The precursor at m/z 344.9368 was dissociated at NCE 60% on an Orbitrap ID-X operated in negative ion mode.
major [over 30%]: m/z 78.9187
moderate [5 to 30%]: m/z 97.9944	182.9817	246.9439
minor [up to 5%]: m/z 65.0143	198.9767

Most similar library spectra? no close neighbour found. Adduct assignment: [M-H]-. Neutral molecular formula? C11H11BrN2O2S2. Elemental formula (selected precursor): C11H10BrN2O2S2-. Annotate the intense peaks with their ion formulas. 246.9439 C8H8BrO2S-, 182.9817 C8H8Br-, 97.9944 C3H2N2S-, 78.9187 Br-. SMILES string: Cc1cc(S(=O)(=O)Nc2nccs2)c(C)cc1Br. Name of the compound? 4-bromo-2,5-dimethyl-N-(1,3-thiazol-2-yl)benzenesulfonamide.
